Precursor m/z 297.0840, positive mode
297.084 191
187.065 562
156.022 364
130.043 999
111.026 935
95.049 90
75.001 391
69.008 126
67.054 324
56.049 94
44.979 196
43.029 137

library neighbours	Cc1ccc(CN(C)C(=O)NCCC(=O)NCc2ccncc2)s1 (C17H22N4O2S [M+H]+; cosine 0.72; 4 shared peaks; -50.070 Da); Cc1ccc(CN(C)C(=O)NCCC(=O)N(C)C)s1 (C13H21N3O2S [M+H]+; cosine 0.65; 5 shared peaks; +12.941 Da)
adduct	[M+H]+
neutral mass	296.0766
formula	C12H16N4OS2
fragments	187.065 C6H11N4OS+; 130.043 C4H8N3S+; 111.026 C6H7S+
smiles	C(=O)(Nc1nnc(CC)s1)N(C)C(C)c1cccs1
instrument	Orbitrap ID-X, MSn scans merged into one pseudo-MS2
collision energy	NCE 15/20/40/60 merged
